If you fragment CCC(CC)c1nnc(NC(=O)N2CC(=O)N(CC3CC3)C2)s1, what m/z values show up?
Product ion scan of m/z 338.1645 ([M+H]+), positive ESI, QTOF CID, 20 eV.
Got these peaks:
84.082:10; 87.056:6; 141.103:91; 198.070:100; 227.097:31; 255.092:29; 338.165:26
Collision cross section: 190.1
